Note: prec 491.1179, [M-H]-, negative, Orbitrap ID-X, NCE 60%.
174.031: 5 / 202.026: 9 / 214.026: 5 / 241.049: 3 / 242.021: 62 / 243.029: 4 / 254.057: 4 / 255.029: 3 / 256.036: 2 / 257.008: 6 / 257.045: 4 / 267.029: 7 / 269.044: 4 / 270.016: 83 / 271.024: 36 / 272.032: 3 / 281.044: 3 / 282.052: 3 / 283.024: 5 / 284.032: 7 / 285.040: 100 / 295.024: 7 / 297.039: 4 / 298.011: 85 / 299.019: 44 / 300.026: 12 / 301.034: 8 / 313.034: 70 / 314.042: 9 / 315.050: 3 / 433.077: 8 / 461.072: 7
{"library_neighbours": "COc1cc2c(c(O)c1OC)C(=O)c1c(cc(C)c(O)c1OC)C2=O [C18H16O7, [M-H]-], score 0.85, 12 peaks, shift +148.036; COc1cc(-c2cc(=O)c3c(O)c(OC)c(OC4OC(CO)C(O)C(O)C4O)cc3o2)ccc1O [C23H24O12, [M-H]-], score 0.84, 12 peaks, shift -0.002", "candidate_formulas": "C18H31Cl2FN2O6S (-2.5 ppm), C22H31Cl2FN2OS2 (+2.6 ppm), C23H24O12 (-3.3 ppm), C25H18F6N2O2 (-4.2 ppm), C24H22ClN6O2P (+4.3 ppm); 235 CHNOPSFCl formulas within 5 ppm", "formula": "C23H24O12", "precursor_ion": "C23H23O12-", "class": "Anthracenes", "smiles": "COc1c(OC2OC(CO)C(O)C(O)C2O)cc2c(c1O)C(=O)c1c(cc(C)c(O)c1OC)C2=O", "name": "3-(beta-D-Glucopyranosyloxy)-1,7-dihydroxy-2,8-dimethoxy-6-methyl-9,10-anthracenedione", "main_family": "Fabaceae"}
